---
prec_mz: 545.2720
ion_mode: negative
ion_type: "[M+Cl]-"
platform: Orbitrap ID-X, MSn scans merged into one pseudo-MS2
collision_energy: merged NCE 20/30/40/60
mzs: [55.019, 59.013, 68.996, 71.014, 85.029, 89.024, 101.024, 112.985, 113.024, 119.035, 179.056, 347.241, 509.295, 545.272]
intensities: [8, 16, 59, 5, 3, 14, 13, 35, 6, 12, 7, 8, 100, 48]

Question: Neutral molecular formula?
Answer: C24H46O11
Question: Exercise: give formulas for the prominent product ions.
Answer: 509.295 C24H45O11-; 89.024 C3H5O3-; 59.013 C2H3O2-
Question: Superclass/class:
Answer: Fatty Acyls / Fatty acyl glycosides
Question: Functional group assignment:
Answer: alcohol; glycoside; long alkyl chain
Question: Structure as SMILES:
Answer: CCCCCCCCCCCCOC1OC(CO)C(OC2OC(CO)C(O)C(O)C2O)C(O)C1O
